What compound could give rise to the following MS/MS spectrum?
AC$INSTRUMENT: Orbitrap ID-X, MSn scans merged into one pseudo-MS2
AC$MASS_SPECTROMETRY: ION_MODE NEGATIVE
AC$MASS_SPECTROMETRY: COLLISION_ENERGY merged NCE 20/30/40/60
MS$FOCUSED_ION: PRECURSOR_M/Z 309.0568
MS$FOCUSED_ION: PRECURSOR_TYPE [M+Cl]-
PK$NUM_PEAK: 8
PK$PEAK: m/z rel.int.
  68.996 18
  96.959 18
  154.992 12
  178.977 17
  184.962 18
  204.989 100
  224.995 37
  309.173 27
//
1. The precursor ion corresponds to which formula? C15H15Cl2N2O-
2. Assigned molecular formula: C15H15ClN2O
3. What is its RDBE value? 9
4. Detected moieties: amide, aniline nitrogen, benzene ring, aryl chloride
5. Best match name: 4-chloro-3-{[(2-methylphenyl)methyl]amino}benzamide
6. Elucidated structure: Cc1ccccc1CNc1cc(C(N)=O)ccc1Cl
